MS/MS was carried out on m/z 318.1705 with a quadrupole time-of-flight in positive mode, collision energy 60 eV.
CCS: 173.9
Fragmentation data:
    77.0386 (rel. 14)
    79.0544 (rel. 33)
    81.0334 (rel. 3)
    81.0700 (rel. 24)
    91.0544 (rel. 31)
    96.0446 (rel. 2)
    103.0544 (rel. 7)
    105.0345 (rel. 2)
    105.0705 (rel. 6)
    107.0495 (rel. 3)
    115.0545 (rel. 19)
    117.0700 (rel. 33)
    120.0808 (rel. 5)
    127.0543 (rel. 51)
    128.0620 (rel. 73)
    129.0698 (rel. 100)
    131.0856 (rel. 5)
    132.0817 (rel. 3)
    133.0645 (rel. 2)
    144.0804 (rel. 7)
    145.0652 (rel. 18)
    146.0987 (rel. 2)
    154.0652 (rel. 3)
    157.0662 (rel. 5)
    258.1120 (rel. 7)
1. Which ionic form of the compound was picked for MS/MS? [M+H]+
2. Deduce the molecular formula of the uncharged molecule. C18H23NO4
3. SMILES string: O=C(C1CCOC(C)C1)N1CC(C(=O)O)C(c2ccccc2)C1
